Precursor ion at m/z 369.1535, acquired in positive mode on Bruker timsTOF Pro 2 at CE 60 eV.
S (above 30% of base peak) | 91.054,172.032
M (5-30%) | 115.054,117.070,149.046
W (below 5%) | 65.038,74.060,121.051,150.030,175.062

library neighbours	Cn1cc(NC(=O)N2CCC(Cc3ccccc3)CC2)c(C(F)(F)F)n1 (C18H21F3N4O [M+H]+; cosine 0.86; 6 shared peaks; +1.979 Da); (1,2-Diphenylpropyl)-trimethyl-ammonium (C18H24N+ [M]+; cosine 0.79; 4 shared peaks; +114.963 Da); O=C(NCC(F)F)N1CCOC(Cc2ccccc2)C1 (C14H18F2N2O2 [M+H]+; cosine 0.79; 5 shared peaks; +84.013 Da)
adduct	[M+H]+
formula	C17H19F3N4O2
fragments	172.032 C6H4F2N3O+; 149.046 C6H5N4O+; 121.051 C5H5N4+; 117.070 C9H9+; 115.054 C9H7+; 91.054 C7H7+; 74.060 C3H8NO+
smiles	Cn1cc(NC(=O)N2CCOC(Cc3ccccc3)C2)c(C(F)(F)F)n1
